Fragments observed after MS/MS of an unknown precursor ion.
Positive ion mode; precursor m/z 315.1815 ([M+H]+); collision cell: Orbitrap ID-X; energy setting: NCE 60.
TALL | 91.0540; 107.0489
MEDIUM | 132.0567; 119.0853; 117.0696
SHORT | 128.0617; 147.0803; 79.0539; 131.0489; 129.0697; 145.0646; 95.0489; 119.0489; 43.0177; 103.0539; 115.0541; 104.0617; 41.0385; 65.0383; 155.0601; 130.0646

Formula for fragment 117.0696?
C9H9+
What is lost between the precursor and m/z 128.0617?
C7H15N4O2
From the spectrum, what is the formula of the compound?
C17H22N4O2
Sum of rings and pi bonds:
9
Structural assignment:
c1ccc(OC2CC2)c(Cn2cc(CN3CCOCC3)nn2)c1
